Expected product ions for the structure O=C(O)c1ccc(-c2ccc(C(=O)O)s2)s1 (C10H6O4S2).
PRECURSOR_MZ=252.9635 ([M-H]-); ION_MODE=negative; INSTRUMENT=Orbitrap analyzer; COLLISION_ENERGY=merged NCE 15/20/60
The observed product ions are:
major [above 30% of base peak] | 56.9800 208.9729 [C9H5O2S2-]
moderate [5-30%] | 106.9956
minor [below 5%] | 150.9854 164.9832 [C8H5S2-] 252.9629 [C10H5O4S2-]
